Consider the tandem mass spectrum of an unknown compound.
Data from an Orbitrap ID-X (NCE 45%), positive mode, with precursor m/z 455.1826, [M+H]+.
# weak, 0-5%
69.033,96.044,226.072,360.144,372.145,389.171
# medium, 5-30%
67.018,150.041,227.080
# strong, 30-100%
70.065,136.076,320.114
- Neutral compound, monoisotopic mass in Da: 454.1753
- Proposed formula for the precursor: C25H23N6O3+
- Label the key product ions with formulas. 320.114 C17H14N5O2+, 136.076 C8H10NO+, 70.065 C4H8N+
- What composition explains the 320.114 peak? C17H14N5O2+
- How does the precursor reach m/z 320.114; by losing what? C8H9NO
- Telltale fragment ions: 70.065 = pyrrolinium (proline/pyrrolidine immonium)
- Identify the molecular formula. C25H22N6O3
- RDB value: 18
- Substructure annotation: amide, benzene ring, pyrrolidine, imidazole, pyrimidine, alkyne
- Deduced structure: CC#CC(=O)N1CCC(n2c(=O)n(-c3ccc(Oc4ccccc4)cc3)c3c(N)ncnc32)C1
- Name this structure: Tirabrutinib
